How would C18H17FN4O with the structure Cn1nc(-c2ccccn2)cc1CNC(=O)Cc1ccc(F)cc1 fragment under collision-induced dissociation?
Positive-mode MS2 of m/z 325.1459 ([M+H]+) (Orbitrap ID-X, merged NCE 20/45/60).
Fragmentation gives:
325.1459 (100, C18H18FN4O+), 172.0867 (88, C10H10N3+), 130.0647 (49, C9H8N+), 160.0867 (16, C9H10N3+), 129.0569 (14), 117.0569 (4), 105.0443 (4), 68.0491 (3), 109.0444 (2, C7H6F+)
